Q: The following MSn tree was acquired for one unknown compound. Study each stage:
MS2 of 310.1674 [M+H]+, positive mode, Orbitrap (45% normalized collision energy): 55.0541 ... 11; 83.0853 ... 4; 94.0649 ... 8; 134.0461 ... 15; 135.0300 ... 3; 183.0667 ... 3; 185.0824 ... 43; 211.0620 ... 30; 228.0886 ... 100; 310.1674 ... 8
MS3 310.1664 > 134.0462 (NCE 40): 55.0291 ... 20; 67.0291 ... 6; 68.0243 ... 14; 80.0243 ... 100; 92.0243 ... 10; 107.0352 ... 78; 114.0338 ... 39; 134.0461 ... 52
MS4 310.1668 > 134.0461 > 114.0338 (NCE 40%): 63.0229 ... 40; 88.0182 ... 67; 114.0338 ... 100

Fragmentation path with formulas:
C17H20N5O+ -(C12H16O)-> C5H4N5+
Q: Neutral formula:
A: C17H19N5O
Q: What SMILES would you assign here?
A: c1ccc(Oc2nc(NC3CCCCC3)c3[nH]cnc3n2)cc1
